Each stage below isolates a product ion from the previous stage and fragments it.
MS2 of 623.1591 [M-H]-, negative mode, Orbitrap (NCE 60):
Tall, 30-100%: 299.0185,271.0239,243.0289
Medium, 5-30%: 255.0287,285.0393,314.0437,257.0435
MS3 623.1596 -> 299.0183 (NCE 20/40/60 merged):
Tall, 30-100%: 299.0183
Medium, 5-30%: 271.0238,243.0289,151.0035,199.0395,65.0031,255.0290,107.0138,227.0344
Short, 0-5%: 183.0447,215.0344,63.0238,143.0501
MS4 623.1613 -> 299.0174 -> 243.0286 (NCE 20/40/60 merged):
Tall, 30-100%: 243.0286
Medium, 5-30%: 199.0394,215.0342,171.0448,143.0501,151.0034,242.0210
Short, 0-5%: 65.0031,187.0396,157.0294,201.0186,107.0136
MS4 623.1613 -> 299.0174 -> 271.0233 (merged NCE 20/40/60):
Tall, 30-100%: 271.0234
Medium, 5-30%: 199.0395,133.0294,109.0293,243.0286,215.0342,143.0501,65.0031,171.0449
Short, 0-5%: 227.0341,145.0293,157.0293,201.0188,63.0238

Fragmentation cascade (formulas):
C28H31O16- -(C13H24O9)-> C15H7O7- -(C2O2)-> C13H7O5-
C28H31O16- -(C13H24O9)-> C15H7O7- -(CO)-> C14H7O6-
- Empirical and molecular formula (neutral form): C28H32O16
- So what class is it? Flavonoids / Flavonoid glycosides
- NP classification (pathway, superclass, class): Shikimates and Phenylpropanoids; Flavonoids; Flavonols
- Deduced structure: COc1cc(-c2oc3cc(O)cc(O)c3c(=O)c2OC2OC(CO)C(O)C(O)C2OC2OC(C)C(O)C(O)C2O)ccc1O
- Best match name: Isorhamnetin 3-neohesperidoside
- What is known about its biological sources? Calendula officinalis, Zea mays
